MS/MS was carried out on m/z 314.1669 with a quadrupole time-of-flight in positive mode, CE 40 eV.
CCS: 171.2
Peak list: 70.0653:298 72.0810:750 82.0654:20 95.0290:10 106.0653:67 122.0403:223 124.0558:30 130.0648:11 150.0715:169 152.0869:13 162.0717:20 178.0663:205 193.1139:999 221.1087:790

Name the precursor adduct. [M+H]+. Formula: C18H20FN3O. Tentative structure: CN(CCc1ccccn1)C1CCN(c2ccccc2F)C1=O.
